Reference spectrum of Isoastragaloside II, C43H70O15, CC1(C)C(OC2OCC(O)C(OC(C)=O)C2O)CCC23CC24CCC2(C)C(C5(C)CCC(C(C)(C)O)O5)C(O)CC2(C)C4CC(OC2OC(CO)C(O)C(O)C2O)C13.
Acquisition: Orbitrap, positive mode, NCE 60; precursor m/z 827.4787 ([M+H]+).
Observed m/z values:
[
- 147.1168 (28) C11H15+
- 145.1014 (20) C11H13+
- 143.1066 (30) C8H15O2+
- 125.0961 (61) C8H13O+
- 123.1167 (26) C9H15+
- 119.0855 (28) C9H11+
- 109.1011 (28) C8H13+
- 107.0855 (86) C8H11+
- 105.0698 (26) C8H9+
- 97.1011 (30) C7H13+
- 97.0284 (38) C5H5O2+
- 95.0855 (26) C7H11+
- 91.0541 (21) C7H7+
- 85.0646 (47) C5H9O+
- 83.0854 (20) C6H11+
- 81.0697 (32) C6H9+
- 71.0490 (100) C4H7O+
- 69.0333 (58) C4H5O+
- 67.0541 (23) C5H7+
- 55.0541 (27) C4H7+
]
